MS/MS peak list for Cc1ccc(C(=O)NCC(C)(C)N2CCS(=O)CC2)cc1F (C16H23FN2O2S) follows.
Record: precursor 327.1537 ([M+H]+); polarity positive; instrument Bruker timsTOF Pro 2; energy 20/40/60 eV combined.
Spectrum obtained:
83.0299 <0.05>
109.0455 <0.35>
120.0484 <0.08>
137.0407 <1.00>
208.1135 <0.52>
327.1544 <0.23>
